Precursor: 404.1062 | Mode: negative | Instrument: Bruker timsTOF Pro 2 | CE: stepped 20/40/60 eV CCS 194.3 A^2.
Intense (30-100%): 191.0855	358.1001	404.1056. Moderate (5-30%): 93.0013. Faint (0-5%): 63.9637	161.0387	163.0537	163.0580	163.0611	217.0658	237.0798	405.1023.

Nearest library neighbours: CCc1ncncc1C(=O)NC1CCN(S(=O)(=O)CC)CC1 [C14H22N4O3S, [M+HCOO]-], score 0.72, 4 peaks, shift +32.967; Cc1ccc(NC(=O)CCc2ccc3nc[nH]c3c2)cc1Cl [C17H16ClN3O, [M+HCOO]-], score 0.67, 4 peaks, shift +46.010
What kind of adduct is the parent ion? [M+HCOO]-
Formulas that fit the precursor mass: C12H25NO7S2 (+2.1 ppm), C20H19ClFNO2 (-2.3 ppm), C15H22ClN3O3S (+2.7 ppm); 95 CHNOPSFCl formulas within 10 ppm
Predicted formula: C15H22ClN3O3S
Interpreted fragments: 358.1001 C15H21ClN3O3S-, 191.0855 C7H15N2O2S-, 93.0013 C2H5O2S-
Structure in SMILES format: CCS(=O)(=O)N1CCC(NC(=O)NCc2ccccc2Cl)CC1
Compound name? 1-[(2-chlorophenyl)methyl]-3-[1-(ethanesulfonyl)piperidin-4-yl]urea
